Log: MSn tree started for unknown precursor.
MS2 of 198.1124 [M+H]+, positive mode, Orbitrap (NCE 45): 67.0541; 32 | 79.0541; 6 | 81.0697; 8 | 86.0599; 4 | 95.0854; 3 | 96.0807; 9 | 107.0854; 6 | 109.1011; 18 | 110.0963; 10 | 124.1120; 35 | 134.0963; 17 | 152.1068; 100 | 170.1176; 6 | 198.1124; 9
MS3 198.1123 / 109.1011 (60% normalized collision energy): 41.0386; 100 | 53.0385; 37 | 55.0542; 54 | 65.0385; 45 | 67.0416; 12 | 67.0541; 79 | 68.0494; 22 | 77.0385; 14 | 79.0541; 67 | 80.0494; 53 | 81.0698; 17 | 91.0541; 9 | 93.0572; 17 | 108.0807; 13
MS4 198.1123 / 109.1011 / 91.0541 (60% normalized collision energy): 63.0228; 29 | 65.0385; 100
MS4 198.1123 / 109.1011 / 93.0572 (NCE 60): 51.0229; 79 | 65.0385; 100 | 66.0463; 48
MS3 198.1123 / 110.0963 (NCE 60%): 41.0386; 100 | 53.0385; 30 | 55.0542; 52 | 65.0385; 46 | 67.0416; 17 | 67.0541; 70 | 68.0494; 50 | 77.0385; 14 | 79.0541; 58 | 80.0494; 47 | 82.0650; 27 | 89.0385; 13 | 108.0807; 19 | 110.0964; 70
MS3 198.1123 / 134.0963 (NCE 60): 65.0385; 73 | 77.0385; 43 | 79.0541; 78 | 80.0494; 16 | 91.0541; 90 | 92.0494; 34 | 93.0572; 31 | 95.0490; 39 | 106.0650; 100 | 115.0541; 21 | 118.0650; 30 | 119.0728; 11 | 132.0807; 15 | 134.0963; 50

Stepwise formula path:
C10H16NO3+, minus C2H3NO3 gives C8H13+, minus CH6 gives C7H7+
C10H16NO3+, minus C3H4O3 gives C7H12N+
C10H16NO3+, minus CH4O3 gives C9H12N+
- Give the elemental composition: C10H15NO3
- Give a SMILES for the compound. O=C1CCCCC2(C(=O)O)CCCN12
